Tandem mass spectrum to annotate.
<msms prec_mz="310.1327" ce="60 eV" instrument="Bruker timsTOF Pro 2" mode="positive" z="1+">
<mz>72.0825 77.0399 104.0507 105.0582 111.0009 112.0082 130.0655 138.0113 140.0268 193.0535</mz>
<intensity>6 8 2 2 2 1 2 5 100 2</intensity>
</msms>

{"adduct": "[M+H]+", "formula": "C15H20ClN3O2", "smiles": "c1(N2CCC(NC(=O)C(N)C(C)C)C2=O)ccccc1Cl"}
